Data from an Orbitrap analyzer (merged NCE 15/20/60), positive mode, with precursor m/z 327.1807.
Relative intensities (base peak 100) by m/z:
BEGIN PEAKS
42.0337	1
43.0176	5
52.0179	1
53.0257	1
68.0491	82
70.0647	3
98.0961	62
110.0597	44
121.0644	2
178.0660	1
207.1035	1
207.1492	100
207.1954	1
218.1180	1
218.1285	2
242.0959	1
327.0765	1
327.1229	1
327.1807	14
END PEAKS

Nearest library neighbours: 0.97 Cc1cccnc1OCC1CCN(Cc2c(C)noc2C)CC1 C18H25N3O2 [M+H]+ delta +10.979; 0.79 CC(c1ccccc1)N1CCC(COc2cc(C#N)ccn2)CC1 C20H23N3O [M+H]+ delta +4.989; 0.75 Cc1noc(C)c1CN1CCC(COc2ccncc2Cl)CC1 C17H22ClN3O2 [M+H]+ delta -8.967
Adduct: [M+H]+
Possible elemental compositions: C15H28F2O3S (+2.2 ppm), C18H22N4O2 (-2.6 ppm), C9H24FN8O2P (-3.0 ppm), C11H27FN6S2 (+3.6 ppm), C11H27N4O5P (+4.7 ppm); 18 CHNOPSFCl formulas within 5 ppm
Proposed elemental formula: C18H22N4O2
Proposed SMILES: Cc1noc(C)c1CN1CCC(COc2cc(C#N)ccn2)CC1
